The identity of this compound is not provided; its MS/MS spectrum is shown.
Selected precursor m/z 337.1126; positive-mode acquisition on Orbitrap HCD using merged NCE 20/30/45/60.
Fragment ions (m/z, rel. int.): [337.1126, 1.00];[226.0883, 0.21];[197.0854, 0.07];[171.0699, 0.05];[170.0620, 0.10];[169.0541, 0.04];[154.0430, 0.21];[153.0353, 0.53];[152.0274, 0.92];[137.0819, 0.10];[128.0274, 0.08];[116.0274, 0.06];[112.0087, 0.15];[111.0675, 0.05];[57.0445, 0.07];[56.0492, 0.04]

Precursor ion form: [M+H]+. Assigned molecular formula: C15H17FN4O2S. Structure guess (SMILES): Cc1nnc(N2CC(NC(=O)C(C)Oc3ccccc3F)C2)s1.
